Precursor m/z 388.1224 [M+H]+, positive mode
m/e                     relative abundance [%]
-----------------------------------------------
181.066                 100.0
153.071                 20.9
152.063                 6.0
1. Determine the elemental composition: C20H21NO5S
2. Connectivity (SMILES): COC(=O)C1(NC(=O)c2ccc(-c3ccccc3)cc2)CCS(=O)(=O)CC1
3. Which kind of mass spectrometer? Bruker timsTOF Pro 2
4. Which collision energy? 40 eV
5. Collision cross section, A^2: 194.4
